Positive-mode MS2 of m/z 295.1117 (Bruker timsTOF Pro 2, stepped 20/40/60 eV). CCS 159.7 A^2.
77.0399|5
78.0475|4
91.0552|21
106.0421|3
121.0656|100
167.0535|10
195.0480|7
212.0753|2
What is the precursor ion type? [M+H]+
Formula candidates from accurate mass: C14H16ClFN4 (-1.1 ppm), C14H18N2O3S (+2.1 ppm), C16H19ClO3 (+7.3 ppm), C14H21ClF2S (+8.1 ppm); 37 CHNOPSFCl formulas within 10 ppm
Neutral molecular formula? C14H18N2O3S
Q: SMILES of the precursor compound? C=CCNC(=O)NC(=O)CSCc1cccc(OC)c1
